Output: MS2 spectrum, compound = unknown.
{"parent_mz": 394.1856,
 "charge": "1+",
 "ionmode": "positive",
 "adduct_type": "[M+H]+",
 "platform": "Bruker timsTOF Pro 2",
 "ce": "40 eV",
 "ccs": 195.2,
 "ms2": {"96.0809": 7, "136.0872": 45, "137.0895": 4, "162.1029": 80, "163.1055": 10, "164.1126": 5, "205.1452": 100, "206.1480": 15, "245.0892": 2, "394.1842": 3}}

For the [M+H]+ case the neutral comes to 394.1856 - 1.0073 = 393.1783 Da.
10 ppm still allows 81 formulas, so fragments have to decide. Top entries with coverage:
C21H26ClF2N3 0.0 ppm, 100%
C19H22F3N5O +1.7 ppm, 100%
C21H23N5O3 -4.5 ppm, 100%
C22H21F2N5 +4.6 ppm, 100%
Coverage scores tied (C19H22F3N5O, C21H23N5O3); formula set to C19H22F3N5O (+1.7 ppm, RDBE 10).
Diagnostic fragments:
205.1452 C11H17N4+, loss of C8H6F3NO
162.1029 C9H12N3+, loss of C10H11F3N2O
136.0872 C7H10N3+, loss of C12H13F3N2O
96.0809 C6H10N+, loss of C13H13F3N4O
The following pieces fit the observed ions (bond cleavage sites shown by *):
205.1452 *CN1CCCC(c2nncn2C2CC2)C1
96.0809 *CN1CCCC(*)C1
These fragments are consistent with 2-[3-(4-cyclopropyl-4H-1,2,4-triazol-3-yl)piperidin-1-yl]-N-[3-(trifluoromethyl)phenyl]acetamide, C19H22F3N5O (O=C(CN1CCCC(c2nncn2C2CC2)C1)Nc1cccc(C(F)(F)F)c1).
